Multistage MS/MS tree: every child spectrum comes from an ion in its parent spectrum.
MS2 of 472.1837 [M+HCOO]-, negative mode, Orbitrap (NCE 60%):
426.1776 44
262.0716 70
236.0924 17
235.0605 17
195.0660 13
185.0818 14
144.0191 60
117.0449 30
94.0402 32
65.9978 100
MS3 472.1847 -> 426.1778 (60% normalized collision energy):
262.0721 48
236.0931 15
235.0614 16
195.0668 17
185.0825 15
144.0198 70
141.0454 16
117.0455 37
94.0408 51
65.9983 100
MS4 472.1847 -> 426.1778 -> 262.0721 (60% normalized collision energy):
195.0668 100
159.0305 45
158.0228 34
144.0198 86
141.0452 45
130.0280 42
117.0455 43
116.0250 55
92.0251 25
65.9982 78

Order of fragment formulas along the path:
C23H22N9O3- -(CH2O2)-> C22H20N9O-
formula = C22H21N9O
name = N-PHENYL-6-{4-[4-(PYRIMIDIN-2-YL)PIPERAZINE-1-CARBONYL]-1H-IMIDAZOL-1-YL}PYRIMIDIN-4-AMINE
smiles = O=C(c1cn(-c2cc(Nc3ccccc3)ncn2)cn1)N1CCN(c2ncccn2)CC1
